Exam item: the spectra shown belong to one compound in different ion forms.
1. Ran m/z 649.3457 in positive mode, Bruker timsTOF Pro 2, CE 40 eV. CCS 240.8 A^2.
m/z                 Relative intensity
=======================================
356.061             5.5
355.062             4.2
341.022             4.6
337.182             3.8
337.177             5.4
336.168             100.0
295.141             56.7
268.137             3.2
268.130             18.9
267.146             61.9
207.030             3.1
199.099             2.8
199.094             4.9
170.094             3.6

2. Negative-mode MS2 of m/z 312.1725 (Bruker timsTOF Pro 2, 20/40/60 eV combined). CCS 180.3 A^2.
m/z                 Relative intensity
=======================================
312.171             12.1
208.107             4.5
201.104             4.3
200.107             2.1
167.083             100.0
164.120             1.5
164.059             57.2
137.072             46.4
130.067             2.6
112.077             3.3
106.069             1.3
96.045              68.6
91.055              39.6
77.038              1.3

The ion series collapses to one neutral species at 313.1782 from 649.3457 as [2M+Na]+; 313.1798 from 312.1725 as [M-H]-.
Which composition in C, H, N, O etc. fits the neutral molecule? C18H23N3O2. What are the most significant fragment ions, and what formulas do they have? from the [2M+Na]+ precursor, 336.168 C18H23N3NaO2+; 170.094 C10H13NNa+. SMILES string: C(C)N(CCc1ccccc1)C(=O)Nc1c(C)noc1C1CC1. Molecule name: 3-(5-cyclopropyl-3-methyl-1,2-oxazol-4-yl)-1-ethyl-1-(2-phenylethyl)urea.
